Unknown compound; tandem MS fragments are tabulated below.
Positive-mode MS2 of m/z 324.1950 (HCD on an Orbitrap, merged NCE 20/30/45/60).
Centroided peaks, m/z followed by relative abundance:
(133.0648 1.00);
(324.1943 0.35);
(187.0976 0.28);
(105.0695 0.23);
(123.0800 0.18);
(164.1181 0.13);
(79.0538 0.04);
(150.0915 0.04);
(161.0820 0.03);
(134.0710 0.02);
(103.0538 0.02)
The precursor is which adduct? [M+H]+
Best-fit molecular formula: C21H25NO2
Can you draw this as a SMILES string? Cc1cc(C)cc(C(=O)NCC2(c3ccccc3)CCOCC2)c1
